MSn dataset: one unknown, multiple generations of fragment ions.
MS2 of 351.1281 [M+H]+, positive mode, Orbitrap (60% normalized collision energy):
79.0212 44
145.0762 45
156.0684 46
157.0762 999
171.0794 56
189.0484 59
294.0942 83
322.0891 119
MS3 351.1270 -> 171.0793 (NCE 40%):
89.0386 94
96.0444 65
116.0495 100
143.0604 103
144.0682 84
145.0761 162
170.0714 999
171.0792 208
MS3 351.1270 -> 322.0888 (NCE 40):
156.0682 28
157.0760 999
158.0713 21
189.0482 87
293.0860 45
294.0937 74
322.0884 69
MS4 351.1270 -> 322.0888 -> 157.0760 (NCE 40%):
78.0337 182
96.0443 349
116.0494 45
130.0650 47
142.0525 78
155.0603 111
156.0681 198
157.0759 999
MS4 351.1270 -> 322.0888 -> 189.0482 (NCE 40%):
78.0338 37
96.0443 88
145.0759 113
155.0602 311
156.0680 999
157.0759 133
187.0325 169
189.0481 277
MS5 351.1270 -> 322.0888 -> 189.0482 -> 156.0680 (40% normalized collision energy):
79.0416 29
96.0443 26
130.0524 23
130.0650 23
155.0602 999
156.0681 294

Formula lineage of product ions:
C19H19N4OS+ -(C2H5)-> C17H14N4OS+ -(C7H5N2O)-> C10H9N2S+ -(HS)-> C10H8N2+
formula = C19H18N4OS
class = Organoheterocyclic compounds > Imidazopyridines
smiles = CCOc1ccc(Nc2nc(-c3c(C)nc4ccccn34)cs2)cc1
